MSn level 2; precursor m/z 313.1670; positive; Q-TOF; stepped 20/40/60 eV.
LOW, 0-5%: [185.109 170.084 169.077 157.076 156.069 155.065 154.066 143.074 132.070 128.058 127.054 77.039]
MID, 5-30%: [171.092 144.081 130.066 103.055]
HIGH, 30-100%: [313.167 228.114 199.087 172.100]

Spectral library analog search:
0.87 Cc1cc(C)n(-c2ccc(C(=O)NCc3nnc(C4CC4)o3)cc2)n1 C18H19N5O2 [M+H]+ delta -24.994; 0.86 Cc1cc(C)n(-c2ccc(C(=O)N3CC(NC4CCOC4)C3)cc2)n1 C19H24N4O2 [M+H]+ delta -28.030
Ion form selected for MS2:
[M+H]+
Monoisotopic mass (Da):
312.1586
Candidate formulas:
C13H28O6S (-3.0 ppm), C8H22FN8O2P (+3.2 ppm), C17H20N4O2 (+3.5 ppm), C11H22F2N4O4 (-3.8 ppm), C12H18F2N8 (-8.1 ppm); 31 CHNOPSFCl formulas within 10 ppm
What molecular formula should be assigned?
C17H20N4O2
The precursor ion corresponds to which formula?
C17H21N4O2+
Fragmentation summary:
228.114 C13H14N3O+, 199.087 C12H11N2O+, 172.100 C11H12N2+, 171.092 C11H11N2+, 156.069 C10H8N2+, 144.081 C10H10N+, 130.066 C9H8N+, 128.058 C5H8N2O2+
Any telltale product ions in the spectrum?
77.039 = phenyl
functional_groups:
amide, benzene ring, pyrazole
Report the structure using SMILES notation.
CNC(=O)C1CN(C(=O)c2ccc(-n3nc(C)cc3C)cc2)C1
